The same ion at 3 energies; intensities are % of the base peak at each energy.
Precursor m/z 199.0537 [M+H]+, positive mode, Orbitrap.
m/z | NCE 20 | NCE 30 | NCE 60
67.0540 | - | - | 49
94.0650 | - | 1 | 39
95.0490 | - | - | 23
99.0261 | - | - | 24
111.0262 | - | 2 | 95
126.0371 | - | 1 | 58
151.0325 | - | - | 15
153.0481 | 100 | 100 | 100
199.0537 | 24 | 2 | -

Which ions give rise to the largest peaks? 153.0481 C7H9N2S+; 151.0325 C7H7N2S+; 126.0371 C6H8NS+; 67.0540 C5H7+
Molecular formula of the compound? C8H10N2O2S
Report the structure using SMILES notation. O=C(O)C1CCCc2sc(N)nc21
